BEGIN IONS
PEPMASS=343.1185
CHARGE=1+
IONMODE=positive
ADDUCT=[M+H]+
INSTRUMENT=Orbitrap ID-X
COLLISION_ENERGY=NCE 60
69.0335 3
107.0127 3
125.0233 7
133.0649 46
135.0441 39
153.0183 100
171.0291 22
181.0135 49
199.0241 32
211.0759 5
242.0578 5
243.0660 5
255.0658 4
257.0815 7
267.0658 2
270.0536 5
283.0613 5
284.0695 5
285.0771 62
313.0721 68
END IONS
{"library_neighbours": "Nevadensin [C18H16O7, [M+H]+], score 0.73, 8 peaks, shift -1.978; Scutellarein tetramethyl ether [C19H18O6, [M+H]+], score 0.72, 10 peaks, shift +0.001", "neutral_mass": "342.1103", "formula": "C19H18O6", "diagnostic_ions": "153.0183 = flavonoid A-ring RDA ion (1,3A+)", "class": "O-methylated flavonoids", "np_class": "Shikimates and Phenylpropanoids / Flavonoids", "smiles": "COc1ccc(-c2cc(=O)c3c(OC)cc(OC)c(OC)c3o2)cc1", "name": "6-Demethoxytangeretin", "main_family": "Rutaceae"}
